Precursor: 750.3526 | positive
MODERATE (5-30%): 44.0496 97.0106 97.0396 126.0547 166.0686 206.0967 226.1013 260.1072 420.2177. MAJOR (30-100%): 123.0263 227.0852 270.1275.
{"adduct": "[M+H]+", "formula": "C39H51N5O8S", "rdbe": "17", "smiles": "O=C(CCCCC1SCC2NC(=O)NC21)NCCOCCOCCOCCOCCC(=O)NCCC(=O)N1Cc2ccccc2C#Cc2ccccc21", "name": "DBCO-PEG4-Biotin", "instrument": "Orbitrap ID-X, MSn scans merged into one pseudo-MS2", "collision_energy": "merged NCE 20/30/40/60"}
